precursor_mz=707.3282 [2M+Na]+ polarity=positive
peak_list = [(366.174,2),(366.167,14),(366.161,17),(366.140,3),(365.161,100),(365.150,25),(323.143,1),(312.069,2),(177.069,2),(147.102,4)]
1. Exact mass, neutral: 342.1692
2. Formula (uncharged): C18H22N4O3
3. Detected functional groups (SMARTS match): nitrile; urea; pyridine; pyrrolidine
4. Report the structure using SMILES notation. N#Cc1ccc(OC2CCN(C(=O)NC3CC34CCOCC4)C2)nc1
5. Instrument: Bruker timsTOF Pro 2
6. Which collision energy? 60 eV
7. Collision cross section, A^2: 256.9
